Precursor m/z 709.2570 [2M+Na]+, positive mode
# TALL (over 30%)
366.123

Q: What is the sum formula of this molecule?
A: C18H18FN3O3
Q: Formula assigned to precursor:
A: C36H36F2N6NaO6+
Q: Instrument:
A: Bruker timsTOF Pro 2
Q: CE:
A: 20 eV
Q: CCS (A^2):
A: 251.1
